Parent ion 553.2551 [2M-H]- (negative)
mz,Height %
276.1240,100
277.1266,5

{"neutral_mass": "277.1314", "formula": "C15H19NO4", "instrument": "Bruker timsTOF Pro 2", "collision_energy": "20 eV", "ccs": "230.6"}
